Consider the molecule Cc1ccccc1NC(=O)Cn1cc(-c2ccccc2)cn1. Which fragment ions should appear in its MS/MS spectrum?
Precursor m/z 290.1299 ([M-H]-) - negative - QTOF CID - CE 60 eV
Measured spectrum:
++ 5-30% at m/z 116.051 / 154.051 / 155.064.
+++ 30-100% at m/z 143.062.
CCS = 177.4
